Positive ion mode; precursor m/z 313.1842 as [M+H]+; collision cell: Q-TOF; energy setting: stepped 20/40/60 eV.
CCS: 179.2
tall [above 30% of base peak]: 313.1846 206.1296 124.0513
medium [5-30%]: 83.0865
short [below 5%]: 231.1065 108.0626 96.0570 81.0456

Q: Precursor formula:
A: C15H23F2N4O+
Q: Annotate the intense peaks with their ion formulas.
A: 206.1296 C11H16N3O+, 124.0513 C5H6N3O+, 83.0865 C6H11+
Q: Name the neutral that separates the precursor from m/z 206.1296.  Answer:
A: C4H7F2N
Q: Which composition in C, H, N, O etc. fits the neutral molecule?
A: C15H22F2N4O
Q: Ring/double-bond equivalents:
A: 6
Q: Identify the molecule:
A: N-(3-cyclohexyl-1-methyl-1H-pyrazol-4-yl)-3,3-difluoropyrrolidine-1-carboxamide
Q: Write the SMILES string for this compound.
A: Cn1cc(NC(=O)N2CCC(F)(F)C2)c(C2CCCCC2)n1
